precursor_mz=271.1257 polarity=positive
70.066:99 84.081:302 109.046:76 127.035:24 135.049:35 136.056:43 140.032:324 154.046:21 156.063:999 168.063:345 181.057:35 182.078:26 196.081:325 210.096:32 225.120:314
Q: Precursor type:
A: [M+H]+
Q: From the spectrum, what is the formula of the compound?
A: C13H16F2N2O2
Q: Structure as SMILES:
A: CC(C(=O)O)N1CCN(c2cc(F)ccc2F)CC1
Q: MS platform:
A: Bruker timsTOF Pro 2
Q: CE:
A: 40 eV
Q: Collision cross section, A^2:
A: 160.1
